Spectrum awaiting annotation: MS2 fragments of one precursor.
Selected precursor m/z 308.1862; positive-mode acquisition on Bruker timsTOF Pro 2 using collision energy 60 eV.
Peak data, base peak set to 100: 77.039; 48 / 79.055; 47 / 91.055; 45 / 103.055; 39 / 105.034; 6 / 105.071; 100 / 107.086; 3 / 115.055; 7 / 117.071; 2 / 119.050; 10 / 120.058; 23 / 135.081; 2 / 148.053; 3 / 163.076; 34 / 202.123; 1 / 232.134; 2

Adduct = [M+H]+
Neutral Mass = 307.1784
Precursor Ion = C17H26NO4+
Fragments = 105.071 C8H9+; 79.055 C6H7+; 77.039 C6H5+
Diagnostic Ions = 105.034 = benzoyl; 77.039 = phenyl
Formula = C17H25NO4
Rdbe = 6
Groups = amide, methoxy, benzene ring, pyrrolidine
Smiles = COCC1CC(OC)CN1C(=O)c1cc(C)c(OC)c(C)c1
